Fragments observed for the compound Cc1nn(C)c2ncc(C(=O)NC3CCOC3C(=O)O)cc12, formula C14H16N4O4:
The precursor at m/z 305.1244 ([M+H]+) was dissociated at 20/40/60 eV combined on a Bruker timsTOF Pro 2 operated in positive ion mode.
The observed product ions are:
Big peaks, above 30% of base peak: 147.079	174.067	305.125
Mid-size peaks, 5-30%: 146.072	176.082	203.093	259.119	277.130
Small peaks, below 5%: 105.045	119.060	173.083	191.093	202.088	215.095	231.124	247.120
CCS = 172.4
